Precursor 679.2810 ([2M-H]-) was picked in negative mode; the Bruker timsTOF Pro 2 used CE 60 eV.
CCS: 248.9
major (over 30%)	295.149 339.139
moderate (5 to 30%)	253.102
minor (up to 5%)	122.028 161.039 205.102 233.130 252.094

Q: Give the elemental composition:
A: C16H24N2O4S
Q: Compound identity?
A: 2-{[4-(propane-1-sulfonamido)piperidin-1-yl]methyl}benzoic acid
Q: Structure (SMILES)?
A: CCCS(=O)(=O)NC1CCN(Cc2ccccc2C(=O)O)CC1
